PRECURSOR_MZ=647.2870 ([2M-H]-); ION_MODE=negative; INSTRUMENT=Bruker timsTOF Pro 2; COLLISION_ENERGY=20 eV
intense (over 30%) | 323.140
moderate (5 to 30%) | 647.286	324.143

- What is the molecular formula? C19H20N2O3
